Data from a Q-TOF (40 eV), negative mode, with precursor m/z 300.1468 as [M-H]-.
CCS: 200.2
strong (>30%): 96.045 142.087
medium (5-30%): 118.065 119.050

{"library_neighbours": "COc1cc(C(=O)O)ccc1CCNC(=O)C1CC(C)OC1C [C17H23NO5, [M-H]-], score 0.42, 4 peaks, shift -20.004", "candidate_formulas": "C15H19N5O2 (+0.7 ppm), C11H24FNO7 (+1.3 ppm), C15H24FNO2S (+9.6 ppm); 23 CHNOPSFCl formulas within 10 ppm", "formula": "C15H19N5O2", "fragments": "142.087 C7H12NO2-; 118.065 C8H8N-; 96.045 C5H6NO-", "smiles": "CCOC1CC(C(=O)NCc2ccc(-c3nnn[nH]3)cc2)C1", "name": "3-ethoxy-N-{[4-(1H-1,2,3,4-tetrazol-5-yl)phenyl]methyl}cyclobutane-1-carboxamide"}
